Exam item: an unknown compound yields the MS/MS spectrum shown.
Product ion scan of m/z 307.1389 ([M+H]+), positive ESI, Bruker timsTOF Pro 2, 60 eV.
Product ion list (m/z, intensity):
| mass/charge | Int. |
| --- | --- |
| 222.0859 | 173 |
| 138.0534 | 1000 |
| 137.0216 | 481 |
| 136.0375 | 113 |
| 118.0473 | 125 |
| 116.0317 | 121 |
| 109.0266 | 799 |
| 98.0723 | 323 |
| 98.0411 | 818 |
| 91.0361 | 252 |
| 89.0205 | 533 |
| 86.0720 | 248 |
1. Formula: C12H17F3N4O2
2. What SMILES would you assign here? CCc1nc(CCNC(=O)C2CNCC2C(F)(F)F)no1
